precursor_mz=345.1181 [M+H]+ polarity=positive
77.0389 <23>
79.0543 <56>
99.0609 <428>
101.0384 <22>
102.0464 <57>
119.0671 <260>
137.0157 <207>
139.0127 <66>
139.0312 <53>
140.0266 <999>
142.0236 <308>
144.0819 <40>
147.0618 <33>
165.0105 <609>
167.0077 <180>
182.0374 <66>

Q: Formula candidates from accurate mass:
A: C16H19ClF2N2O2 (+1.5 ppm), C11H19ClF6N2O (+5.3 ppm), C12H20N6O2S2 (+5.5 ppm), C9H22ClN6O4P (-5.9 ppm), C9H18F2N6O4S (+8.7 ppm); 79 CHNOPSFCl formulas within 10 ppm
Q: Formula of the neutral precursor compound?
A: C16H19ClF2N2O2
Q: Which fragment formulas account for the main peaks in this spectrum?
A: 165.0105 C9H6ClO+, 140.0266 C7H7ClN+, 119.0671 C6H9F2+, 102.0464 C8H6+, 99.0609 C6H8F+
Q: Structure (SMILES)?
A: NC(=O)CC(NC(=O)C1CCC(F)(F)CC1)c1cccc(Cl)c1
Q: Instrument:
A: Bruker timsTOF Pro 2
Q: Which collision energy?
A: 40 eV
Q: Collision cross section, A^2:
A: 184.2
